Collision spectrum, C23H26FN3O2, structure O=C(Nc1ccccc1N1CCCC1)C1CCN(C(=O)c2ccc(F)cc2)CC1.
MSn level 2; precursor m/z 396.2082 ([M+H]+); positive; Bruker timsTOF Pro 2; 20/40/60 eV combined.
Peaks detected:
- big peaks, over 30%: 123.0253 [C7H4FO+] / 396.2102 [C23H27FN3O2+]
- mid-size peaks, 5 to 30%: 95.0301 [C6H4F+] / 163.1240 / 206.0985 [C12H13FNO+]
- small peaks, up to 5%: 161.1080 / 234.0932 [C13H13FNO2+] / 378.1994 [C23H25FN3O+]
Ion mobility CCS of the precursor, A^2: 188.6
